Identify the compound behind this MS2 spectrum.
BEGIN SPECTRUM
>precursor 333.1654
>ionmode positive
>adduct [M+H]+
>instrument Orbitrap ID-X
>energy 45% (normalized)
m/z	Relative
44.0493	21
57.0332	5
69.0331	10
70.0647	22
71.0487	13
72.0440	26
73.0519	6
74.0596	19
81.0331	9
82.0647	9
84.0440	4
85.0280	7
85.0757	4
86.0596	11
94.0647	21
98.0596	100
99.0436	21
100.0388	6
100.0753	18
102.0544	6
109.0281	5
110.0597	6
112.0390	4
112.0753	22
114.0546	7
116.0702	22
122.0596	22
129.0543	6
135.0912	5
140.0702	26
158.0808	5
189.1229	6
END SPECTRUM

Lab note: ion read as [M+H]+, so M = 333.1654 - 1.0073 = 332.1581 Da.
formula_candidates=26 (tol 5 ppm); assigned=C14H24N2O7; error=-0.7 ppm; rdbe=4
Diagnostic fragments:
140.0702 C7H10NO2+, loss of C7H15NO5
122.0596 C7H8NO+, loss of C7H17NO6
116.0702 C5H10NO2+, loss of C9H15NO5
98.0596 C5H8NO+, loss of C9H17NO6
72.0440 C3H6NO+, loss of C11H19NO6
Answer: Spectinomycin; C14H24N2O7; CNC1C(O)C(NC)C2OC3(O)C(=O)CC(C)OC3OC2C1O
Where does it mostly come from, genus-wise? Streptomyces
